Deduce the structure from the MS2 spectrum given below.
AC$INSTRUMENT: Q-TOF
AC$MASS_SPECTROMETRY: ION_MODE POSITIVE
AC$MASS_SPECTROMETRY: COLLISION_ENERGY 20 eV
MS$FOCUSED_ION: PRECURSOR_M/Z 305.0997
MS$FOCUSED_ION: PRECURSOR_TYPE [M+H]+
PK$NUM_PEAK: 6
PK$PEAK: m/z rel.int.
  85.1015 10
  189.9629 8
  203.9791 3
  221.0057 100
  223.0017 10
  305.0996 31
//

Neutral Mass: 304.0915
Precursor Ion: C12H21N2O3S2+
Fragments: 221.0057 C6H9N2O3S2+, 203.9791 C6H6NO3S2+, 189.9629 C5H4NO3S2+, 85.1015 C6H13+
Formula: C12H20N2O3S2
Rdbe: 4
Groups: amide; sulfonamide; thiophene
Smiles: CNS(=O)(=O)c1csc(C(=O)NC(C)C(C)(C)C)c1
Name: N-(3,3-dimethylbutan-2-yl)-4-(methylsulfamoyl)thiophene-2-carboxamide
